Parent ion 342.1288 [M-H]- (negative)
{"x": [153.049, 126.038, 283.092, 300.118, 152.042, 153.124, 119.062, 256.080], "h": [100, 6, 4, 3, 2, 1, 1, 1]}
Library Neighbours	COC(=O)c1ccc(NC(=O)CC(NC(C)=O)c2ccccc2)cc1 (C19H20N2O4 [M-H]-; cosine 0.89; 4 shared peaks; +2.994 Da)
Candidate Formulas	C16H15F2N7 (+1.1 ppm), C18H21N3O2S (+1.8 ppm), C9H22ClN7O5 (-3.0 ppm), C13H21F4N3OS (+5.6 ppm), C15H25N3O2S2 (-8.0 ppm); 59 CHNOPSFCl formulas within 10 ppm
Formula	C18H21N3O2S
Fragments	283.092 C16H15N2OS-; 153.049 C7H9N2S-; 126.038 C6H8NS-
Rdbe	10
Groups	amide; benzene ring; thiazole
Smiles	CC(=O)NC(CC(=O)Nc1nc2c(s1)CCCC2)c1ccccc1
Instrument	Bruker timsTOF Pro 2
Collision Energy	40 eV
Ccs	188.6
